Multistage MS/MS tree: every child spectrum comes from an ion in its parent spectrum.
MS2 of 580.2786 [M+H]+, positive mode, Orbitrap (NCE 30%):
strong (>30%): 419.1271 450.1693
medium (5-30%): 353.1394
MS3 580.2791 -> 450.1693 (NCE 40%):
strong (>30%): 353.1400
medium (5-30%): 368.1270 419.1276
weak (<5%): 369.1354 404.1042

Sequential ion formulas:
C30H39ClN7O3+ -(C6H14N2O)-> C24H25ClN5O2+
1. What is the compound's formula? C30H38ClN7O3
2. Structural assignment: CNC(=O)c1ccccc1Nc1nc(Nc2ccc3c(c2OC)CCCC(N2CCN(CCO)CC2)C3)ncc1Cl
